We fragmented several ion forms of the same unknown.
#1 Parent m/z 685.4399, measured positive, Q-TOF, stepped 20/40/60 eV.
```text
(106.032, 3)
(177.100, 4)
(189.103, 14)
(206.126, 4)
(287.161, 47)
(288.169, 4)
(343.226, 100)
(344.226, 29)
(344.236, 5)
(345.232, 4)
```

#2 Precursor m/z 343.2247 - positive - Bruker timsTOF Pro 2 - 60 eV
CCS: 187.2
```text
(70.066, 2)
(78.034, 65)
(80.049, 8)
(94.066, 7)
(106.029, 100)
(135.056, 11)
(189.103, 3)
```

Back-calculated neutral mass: 342.2163 from 685.4399 as [2M+H]+; 342.2174 from 343.2247 as [M+H]+.
1. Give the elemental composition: C18H26N6O
2. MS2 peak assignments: from the [M+H]+ precursor, 135.056 C7H7N2O+, 106.029 C6H4NO+, 94.066 C6H8N+, 80.049 C5H6N+, 78.034 C5H4N+
3. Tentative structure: CC(C)(C)n1cc(CNC2CCN(C(=O)c3ccncc3)CC2)nn1
